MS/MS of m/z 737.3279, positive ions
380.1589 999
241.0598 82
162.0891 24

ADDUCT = [2M+Na]+
FORMULA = C19H23N3O4
FRAGMENTS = 380.1589 C19H23N3NaO4+
NAME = 3-{1-[1-(4-methoxyphenyl)-1H-pyrazole-3-carbonyl]piperidin-2-yl}propanoic acid
SMILES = COc1ccc(-n2ccc(C(=O)N3CCCCC3CCC(=O)O)n2)cc1
INSTRUMENT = Bruker timsTOF Pro 2
COLLISION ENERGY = 60 eV
CCS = 263.2
